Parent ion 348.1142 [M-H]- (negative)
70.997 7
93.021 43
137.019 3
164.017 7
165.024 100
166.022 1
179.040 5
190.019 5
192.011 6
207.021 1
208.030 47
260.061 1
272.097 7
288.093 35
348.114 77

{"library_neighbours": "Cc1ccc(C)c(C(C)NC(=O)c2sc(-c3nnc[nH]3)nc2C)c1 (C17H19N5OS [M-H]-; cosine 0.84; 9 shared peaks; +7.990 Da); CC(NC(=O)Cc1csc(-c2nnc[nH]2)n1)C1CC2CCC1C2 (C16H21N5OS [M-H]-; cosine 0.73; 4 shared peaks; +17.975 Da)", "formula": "C15H19N5O3S", "fragments": "288.093 C13H14N5OS-, 272.097 C13H14N5S-, 208.030 C7H6N5OS-, 190.019 C7H4N5S-, 165.024 C6H5N4S-", "smiles": "O=C(NC1(C(=O)OC)CCCCC1)c1sc(-c2nnc[nH]2)nc1C", "instrument": "Bruker timsTOF Pro 2", "collision_energy": "40 eV", "ccs": "190.8"}
